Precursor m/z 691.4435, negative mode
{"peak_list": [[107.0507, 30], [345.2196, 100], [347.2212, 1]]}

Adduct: [2M-H]-
Neutral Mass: 346.2256
Formula: C20H30N2O3
Rdbe: 7
Smiles: O=C(Cc1cccc(O)c1)NCC1(CN2CCOCC2)CCCCC1
Instrument: Bruker timsTOF Pro 2
Collision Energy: 60 eV
Ccs: 265.1
